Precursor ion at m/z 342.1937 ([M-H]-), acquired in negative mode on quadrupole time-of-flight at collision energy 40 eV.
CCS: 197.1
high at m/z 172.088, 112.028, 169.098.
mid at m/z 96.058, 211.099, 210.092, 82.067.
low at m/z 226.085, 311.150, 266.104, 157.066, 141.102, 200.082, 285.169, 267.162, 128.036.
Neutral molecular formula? C18H25N5O2
Identify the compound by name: 2-{[4-(3,5-dimethyl-1H-1,2,4-triazol-1-yl)phenyl]formamido}-N,4-dimethylpentanamide
Candidate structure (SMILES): CNC(=O)C(CC(C)C)NC(=O)c1ccc(-n2nc(C)nc2C)cc1
